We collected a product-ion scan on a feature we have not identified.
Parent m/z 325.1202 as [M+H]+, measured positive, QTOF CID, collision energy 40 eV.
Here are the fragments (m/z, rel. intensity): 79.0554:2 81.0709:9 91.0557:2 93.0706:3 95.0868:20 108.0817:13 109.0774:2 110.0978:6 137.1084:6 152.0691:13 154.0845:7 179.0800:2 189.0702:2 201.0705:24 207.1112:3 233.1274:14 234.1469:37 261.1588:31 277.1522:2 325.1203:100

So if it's [M+H]+, the molecule itself is 325.1202 - 1.0073 = 324.1129 Da.
formula_candidates=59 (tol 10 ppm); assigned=C13H19F3N2O2S; error=+3.1 ppm; rdbe=4
Formulas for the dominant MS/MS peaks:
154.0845 C6H11F3N+, loss of C7H9NO2S
152.0691 C6H9F3N+, loss of C7H11NO2S
110.0978 C7H12N+, loss of C6H8F3NO2S
81.0709 C6H9+, loss of C7H11F3N2O2S
Structure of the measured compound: 1-({[3-methyl-3-(2,2,2-trifluoroethyl)azetidin-1-yl]sulfonyl}methyl)cyclopentane-1-carbonitrile, C13H19F3N2O2S, CC1(CC(F)(F)F)CN(S(=O)(=O)CC2(C#N)CCCC2)C1.
